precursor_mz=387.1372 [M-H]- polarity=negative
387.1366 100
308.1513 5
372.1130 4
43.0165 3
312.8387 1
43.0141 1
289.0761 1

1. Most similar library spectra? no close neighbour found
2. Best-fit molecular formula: C20H24N2O4S
3. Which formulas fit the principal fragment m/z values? 372.1130 C19H20N2O4S-
4. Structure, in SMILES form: COc1c(C)cc(S(=O)(=O)Nc2ccc(CC(=O)NC3CC3)cc2)cc1C
5. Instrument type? Orbitrap ID-X
6. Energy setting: NCE 20%
